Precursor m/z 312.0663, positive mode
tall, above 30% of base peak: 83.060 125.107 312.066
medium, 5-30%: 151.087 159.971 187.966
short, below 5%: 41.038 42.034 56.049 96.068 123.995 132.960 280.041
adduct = [M+H]+
formula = C14H15Cl2N3O
smiles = CCCc1cc(C(=O)Nc2cccc(Cl)c2Cl)n(C)n1
name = N-(2,3-dichlorophenyl)-2-methyl-5-propylpyrazole-3-carboxamide
instrument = Orbitrap ID-X
collision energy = NCE 20/45/60 merged
